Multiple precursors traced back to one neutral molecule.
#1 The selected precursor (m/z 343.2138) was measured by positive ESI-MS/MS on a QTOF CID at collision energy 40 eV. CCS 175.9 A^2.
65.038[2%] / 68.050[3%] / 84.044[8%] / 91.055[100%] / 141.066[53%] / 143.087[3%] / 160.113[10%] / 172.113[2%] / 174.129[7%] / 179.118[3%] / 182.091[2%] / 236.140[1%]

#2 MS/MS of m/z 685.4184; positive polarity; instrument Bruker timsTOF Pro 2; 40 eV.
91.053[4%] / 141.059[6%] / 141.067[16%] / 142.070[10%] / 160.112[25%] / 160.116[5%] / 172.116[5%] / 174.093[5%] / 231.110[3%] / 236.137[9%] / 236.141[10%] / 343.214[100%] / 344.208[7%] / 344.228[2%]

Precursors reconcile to 342.2065 from 343.2138 as [M+H]+, 342.2056 from 685.4184 as [2M+H]+.
Determine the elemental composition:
C19H26N4O2
For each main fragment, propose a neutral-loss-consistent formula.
from the [2M+H]+ precursor, 343.214 C19H27N4O2+, 236.141 C12H18N3O2+, 160.112 C11H14N+, 141.067 C6H9N2O2+, 91.053 C7H7+
In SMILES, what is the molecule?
CN(CC1CCN(Cc2ccccc2)C1)c1cc(=O)n(C)c(=O)n1C
